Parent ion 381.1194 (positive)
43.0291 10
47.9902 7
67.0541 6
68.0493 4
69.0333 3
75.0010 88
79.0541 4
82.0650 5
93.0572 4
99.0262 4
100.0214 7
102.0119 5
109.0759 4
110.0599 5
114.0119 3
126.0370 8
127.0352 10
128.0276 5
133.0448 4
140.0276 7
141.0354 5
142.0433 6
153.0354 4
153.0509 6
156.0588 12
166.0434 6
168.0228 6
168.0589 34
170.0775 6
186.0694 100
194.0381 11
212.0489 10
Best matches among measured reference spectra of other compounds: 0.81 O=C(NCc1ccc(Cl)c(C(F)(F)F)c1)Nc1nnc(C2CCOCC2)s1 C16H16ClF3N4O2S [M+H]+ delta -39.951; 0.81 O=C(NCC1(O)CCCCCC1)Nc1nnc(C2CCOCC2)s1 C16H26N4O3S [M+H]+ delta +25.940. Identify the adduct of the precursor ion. [M+H]+. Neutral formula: C17H18F2N4O2S. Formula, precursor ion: C17H19F2N4O2S+. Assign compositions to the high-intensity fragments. 186.0694 C7H12N3OS+; 168.0589 C7H10N3S+; 156.0588 C6H10N3S+. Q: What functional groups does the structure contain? urea, benzene ring, aryl fluoride. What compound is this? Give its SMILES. O=C(Nc1nnc(C2CCOCC2)s1)NC1CC1c1c(F)cccc1F. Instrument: Orbitrap ID-X. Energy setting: NCE 60%.
